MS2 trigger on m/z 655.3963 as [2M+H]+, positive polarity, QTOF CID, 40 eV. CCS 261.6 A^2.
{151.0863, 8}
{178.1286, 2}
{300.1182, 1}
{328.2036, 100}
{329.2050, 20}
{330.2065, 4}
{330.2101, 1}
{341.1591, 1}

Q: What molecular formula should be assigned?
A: C19H25N3O2
Q: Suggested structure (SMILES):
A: C(=O)(c1c[nH]nc1C(C)(C)C)N1CCC(CO)(c2ccccc2)C1
